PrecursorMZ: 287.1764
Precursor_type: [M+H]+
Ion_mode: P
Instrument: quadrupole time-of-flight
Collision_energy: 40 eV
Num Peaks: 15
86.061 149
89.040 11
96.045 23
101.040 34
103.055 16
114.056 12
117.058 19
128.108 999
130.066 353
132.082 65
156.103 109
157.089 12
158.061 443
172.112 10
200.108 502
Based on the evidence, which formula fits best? C17H22N2O2
Formula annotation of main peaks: 200.108 C13H14NO+; 158.061 C10H8NO+; 128.108 C7H14NO+
What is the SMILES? C(CC(=O)NCCC)CC(=O)N(C)c1cccc(C#C)c1
